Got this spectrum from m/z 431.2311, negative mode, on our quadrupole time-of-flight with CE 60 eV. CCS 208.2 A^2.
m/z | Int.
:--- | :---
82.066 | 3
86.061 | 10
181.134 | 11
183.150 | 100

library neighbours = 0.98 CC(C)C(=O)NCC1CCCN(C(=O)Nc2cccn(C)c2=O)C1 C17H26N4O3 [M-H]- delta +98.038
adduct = [M+HCOO]-
formula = C21H30N4O3
fragments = 183.150 C10H19N2O-; 181.134 C10H17N2O-; 86.061 C4H8NO-; 82.066 C5H8N-
groups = amide, lactam, urea, benzene ring, piperidine
smiles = CC(C)C(=O)NCC1CCCN(C(=O)NC2CCN(c3ccccc3)C2=O)C1
